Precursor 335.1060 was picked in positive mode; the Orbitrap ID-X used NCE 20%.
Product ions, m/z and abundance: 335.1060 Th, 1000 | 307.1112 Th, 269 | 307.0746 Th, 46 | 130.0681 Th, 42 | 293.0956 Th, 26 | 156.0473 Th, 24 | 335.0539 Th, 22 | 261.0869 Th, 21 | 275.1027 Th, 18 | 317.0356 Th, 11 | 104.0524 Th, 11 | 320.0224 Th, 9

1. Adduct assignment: [M+H]+
2. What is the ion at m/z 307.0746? C14H15N2O4S+
3. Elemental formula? C16H18N2O4S
4. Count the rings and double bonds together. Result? 9
5. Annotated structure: COC(=O)c1ccc(N2C(=O)CC(N3CCSCC3)C2=O)cc1
6. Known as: methyl 4-(2,5-dioxo-3-thiomorpholin-4-ylpyrrolidin-1-yl)benzoate
